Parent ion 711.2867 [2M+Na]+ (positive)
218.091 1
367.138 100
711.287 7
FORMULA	C17H20N4O4
SMILES	CCN1CCN(CCc2noc(C3CC3c3ccco3)n2)C(=O)C1=O
INSTRUMENT	Bruker timsTOF Pro 2
COLLISION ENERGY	20/40/60 eV combined
CCS	249.9
